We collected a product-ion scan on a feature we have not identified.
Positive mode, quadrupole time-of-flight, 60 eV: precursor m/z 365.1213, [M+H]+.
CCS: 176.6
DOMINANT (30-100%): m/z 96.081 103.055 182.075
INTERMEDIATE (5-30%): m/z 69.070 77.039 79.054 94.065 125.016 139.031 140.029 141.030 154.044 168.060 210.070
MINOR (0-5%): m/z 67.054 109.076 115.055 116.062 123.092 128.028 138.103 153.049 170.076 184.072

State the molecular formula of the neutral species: C17H21ClN4OS. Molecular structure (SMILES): C1CCCCn2c1nnc2SCC(=O)NCCc1ccc(Cl)cc1. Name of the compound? N-[2-(4-chlorophenyl)ethyl]-2-{5H,6H,7H,8H,9H-[1,2,4]triazolo[4,3-a]azepin-3-ylsulfanyl}acetamide.
